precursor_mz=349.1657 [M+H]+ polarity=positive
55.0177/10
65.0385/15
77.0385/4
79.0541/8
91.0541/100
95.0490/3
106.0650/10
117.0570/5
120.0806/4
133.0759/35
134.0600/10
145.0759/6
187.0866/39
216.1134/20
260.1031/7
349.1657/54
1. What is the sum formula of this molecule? C20H20N4O2
2. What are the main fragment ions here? 187.0866 C11H11N2O+, 133.0759 C8H9N2+, 91.0541 C7H7+
3. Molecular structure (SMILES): Cc1ccc(NC(=O)N2CC(c3nc(Cc4ccccc4)no3)C2)cc1
4. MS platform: Orbitrap ID-X, MSn scans merged into one pseudo-MS2
5. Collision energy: NCE 15/20/40/60 merged
